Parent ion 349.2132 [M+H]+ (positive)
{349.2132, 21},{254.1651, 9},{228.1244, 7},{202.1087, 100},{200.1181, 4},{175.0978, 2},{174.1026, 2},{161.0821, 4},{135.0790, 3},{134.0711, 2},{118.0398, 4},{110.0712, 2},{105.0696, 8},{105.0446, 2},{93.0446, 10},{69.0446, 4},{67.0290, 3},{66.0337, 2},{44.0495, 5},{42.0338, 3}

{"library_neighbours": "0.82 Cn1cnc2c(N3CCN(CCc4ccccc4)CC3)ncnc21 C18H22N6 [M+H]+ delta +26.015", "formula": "C20H24N6", "fragments": "228.1244 C12H14N5+, 202.1087 C10H12N5+, 105.0696 C8H9+, 93.0446 C5H5N2+, 44.0495 C2H6N+", "groups": "tertiary amine; benzene ring; piperazine; pyrazole; pyrimidine", "smiles": "Cc1nc(N2CCN(CCc3ccccc3)CC2)cc(-n2cccn2)n1", "instrument": "Orbitrap ID-X, MSn scans merged into one pseudo-MS2", "collision_energy": "stepped or merged NCE 20/30/40/60"}
